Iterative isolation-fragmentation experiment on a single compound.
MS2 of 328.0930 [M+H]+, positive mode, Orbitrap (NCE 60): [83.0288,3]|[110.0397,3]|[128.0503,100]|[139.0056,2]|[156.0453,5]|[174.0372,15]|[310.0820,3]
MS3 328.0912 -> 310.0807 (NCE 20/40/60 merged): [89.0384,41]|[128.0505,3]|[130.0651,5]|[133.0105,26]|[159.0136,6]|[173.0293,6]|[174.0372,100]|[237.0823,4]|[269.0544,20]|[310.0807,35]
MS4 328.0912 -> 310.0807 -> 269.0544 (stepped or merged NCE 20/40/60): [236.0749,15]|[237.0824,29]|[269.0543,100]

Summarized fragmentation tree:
C17H15FN3OS+ -(H2O)-> C17H13FN3S+ -(C2H3N)-> C15H10FN2S+
Formula	C17H14FN3OS
Smiles	c1(C(=O)Nc2cccc(-c3csc(C)n3)c2)cc(C)c(F)cn1
